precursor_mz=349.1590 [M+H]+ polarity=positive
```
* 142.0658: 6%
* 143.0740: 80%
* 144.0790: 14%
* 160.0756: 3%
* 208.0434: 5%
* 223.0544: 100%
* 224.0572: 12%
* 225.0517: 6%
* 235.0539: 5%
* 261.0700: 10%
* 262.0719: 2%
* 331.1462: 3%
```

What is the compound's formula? C18H24N2O3S
Functional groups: alcohol; sulfonamide; benzene ring; pyridine
Predicted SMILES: Cc1ccc(S(=O)(=O)NCC2(C(O)C(C)C)CC2)c2cccnc12
What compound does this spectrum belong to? N-{[1-(1-hydroxy-2-methylpropyl)cyclopropyl]methyl}-8-methylquinoline-5-sulfonamide
MS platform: Bruker timsTOF Pro 2
Energy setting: 40 eV
Collision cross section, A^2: 185.4
